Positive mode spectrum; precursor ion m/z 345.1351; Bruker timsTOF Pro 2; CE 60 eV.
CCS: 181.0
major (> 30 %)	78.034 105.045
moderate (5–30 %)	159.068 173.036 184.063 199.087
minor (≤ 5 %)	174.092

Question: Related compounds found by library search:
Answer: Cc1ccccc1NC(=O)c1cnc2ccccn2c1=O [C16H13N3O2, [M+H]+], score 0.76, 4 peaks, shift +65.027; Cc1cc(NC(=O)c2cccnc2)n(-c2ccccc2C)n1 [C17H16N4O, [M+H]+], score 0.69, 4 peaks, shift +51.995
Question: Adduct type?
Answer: [M+H]+
Question: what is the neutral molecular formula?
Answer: C20H16N4O2
Question: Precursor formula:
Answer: C20H17N4O2+
Question: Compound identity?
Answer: N-(2-ethylquinolin-4-yl)-4-oxo-4H-pyrido[1,2-a]pyrimidine-3-carboxamide
Question: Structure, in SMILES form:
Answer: c1cccn2c(=O)c(C(=O)Nc3cc(CC)nc4ccccc34)cnc12
